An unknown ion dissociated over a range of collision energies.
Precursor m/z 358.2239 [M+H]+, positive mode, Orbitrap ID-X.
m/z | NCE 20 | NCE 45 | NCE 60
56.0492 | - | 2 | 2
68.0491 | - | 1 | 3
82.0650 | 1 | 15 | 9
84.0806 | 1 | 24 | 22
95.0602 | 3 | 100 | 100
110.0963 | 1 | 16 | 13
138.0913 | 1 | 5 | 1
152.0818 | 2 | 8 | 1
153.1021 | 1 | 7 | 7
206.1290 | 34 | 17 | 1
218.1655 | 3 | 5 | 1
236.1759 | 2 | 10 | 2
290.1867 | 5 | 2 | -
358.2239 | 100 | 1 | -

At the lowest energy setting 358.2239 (C19H28N5O2+) is the base peak; at the highest, 95.0602 (C5H7N2+) is.
Fragments: 236.1759 C13H22N3O+, 206.1290 C11H16N3O+, 110.0963 C7H12N+, 95.0602 C5H7N2+, 84.0806 C5H10N+, 82.0650 C5H8N+
Formula: C19H27N5O2
Smiles: N1(C(=O)C(C)n2cccn2)CCC(COc2ccc(C(C)(C)C)nn2)C1
